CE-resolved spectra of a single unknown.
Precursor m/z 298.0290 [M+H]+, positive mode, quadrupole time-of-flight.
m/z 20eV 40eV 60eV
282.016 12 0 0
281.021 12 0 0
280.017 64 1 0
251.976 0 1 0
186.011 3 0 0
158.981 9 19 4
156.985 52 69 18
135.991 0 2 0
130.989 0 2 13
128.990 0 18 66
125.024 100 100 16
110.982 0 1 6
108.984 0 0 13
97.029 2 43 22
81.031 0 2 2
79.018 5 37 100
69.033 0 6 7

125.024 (C6H5O3+) dominates at low energy and 79.018 (C5H3O+) at high energy.
What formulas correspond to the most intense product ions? 280.017 C13H8ClFNO3+; 156.985 C7H3ClFO+; 128.990 C6H3ClF+; 125.024 C6H5O3+; 108.984 C6H2Cl+; 97.029 C5H5O2+; 79.018 C5H3O+. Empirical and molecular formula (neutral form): C13H9ClFNO4. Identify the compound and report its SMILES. O=C(O)c1ccc(CNC(=O)c2cccc(F)c2Cl)o1.
